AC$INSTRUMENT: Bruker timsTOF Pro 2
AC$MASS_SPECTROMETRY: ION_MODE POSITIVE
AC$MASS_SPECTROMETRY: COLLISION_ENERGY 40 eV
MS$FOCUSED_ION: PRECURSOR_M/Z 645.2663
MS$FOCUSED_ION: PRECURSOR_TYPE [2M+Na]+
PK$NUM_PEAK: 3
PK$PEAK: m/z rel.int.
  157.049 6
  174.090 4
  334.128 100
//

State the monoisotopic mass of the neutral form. 311.1382. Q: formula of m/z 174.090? C9H13NNaO+. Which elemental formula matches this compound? C16H17N5O2. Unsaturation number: 11. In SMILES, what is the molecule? c1cccc2nc(NC(=O)NC(CO)Cc3ccccc3)nn12.
